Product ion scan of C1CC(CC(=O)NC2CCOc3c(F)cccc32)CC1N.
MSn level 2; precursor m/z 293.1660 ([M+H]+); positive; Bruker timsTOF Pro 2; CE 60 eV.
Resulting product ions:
> 30 % at m/z 77.0394, 103.0550, 123.0614.
5–30 % at m/z 151.0564.
≤ 5 % at m/z 84.0813, 97.0454, 102.0468.
CCS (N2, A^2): 171.0
